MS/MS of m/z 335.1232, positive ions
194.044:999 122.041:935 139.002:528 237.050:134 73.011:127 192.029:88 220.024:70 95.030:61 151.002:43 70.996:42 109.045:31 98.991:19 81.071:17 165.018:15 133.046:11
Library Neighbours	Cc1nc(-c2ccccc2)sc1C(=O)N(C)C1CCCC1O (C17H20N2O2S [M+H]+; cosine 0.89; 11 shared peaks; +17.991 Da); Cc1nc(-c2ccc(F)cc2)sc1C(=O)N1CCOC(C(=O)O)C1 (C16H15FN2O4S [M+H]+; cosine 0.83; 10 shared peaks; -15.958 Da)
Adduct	[M+H]+
Formula	C17H19FN2O2S
Fragments	237.050 C11H10FN2OS+; 220.024 C11H7FNOS+; 194.044 C10H9FNS+; 192.029 C10H7FNS+; 109.045 C7H6F+; 95.030 C6H4F+
Diagnostic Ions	109.045 = fluorobenzyl
Groups	amide; alcohol; benzene ring; thiazole; aryl fluoride
Smiles	Cc1nc(-c2ccc(F)cc2)sc1C(=O)NC1(CO)CCCC1
Instrument	Bruker timsTOF Pro 2
Collision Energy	60 eV
Ccs	183.0
